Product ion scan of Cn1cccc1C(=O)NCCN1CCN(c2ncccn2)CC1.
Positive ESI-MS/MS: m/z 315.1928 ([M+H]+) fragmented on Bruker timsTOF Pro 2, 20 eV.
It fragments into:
    108.0448 / 5 "C6H6NO+"
    122.0716 / 2 "C6H8N3+"
    151.0871 / 100 "C8H11N2O+"
    165.1139 / 2 "C8H13N4+"
    191.1298 / 3 "C10H15N4+"
    234.1354 / 9 "C11H16N5O+"
    315.1932 / 72 "C16H23N6O+"
CCS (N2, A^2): 178.0
